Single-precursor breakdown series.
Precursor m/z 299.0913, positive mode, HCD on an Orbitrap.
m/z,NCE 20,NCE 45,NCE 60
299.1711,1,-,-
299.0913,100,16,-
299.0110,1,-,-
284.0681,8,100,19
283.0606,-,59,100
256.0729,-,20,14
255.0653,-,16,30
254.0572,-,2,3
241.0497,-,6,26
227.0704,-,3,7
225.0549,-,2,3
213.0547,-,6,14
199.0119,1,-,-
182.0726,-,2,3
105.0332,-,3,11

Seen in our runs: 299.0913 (C17H15O5+) tops the low-energy scan, 283.0606 (C16H11O5+) tops the high-energy scan.
{"adduct": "[M+H]+", "formula": "C17H14O5", "np_class": "Shikimates and Phenylpropanoids; Flavonoids", "smiles": "c1cccc(-c2oc3cc(OC)cc(O)c3c(=O)c2OC)c1", "name": "5-Hydroxy-3,7-dimethoxyflavone", "main_family": "Zingiberaceae"}
